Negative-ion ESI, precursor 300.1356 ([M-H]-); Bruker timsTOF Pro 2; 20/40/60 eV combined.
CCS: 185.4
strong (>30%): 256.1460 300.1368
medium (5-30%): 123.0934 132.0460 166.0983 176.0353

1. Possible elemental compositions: C16H19N3O3 (+0.8 ppm), C13H23ClF3NO (+2.8 ppm), C10H20N7O2P (+4.2 ppm), C9H16FN9O2 (+5.9 ppm); 31 CHNOPSFCl formulas within 10 ppm
2. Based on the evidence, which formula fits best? C16H19N3O3
3. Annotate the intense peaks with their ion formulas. 256.1460 C15H18N3O-; 176.0353 C9H6NO3-; 166.0983 C8H12N3O-; 132.0460 C8H6NO-; 123.0934 C7H11N2-
4. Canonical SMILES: Cc1ccc(NC(=O)c2cc(C(C)C)nn2C)cc1C(=O)O
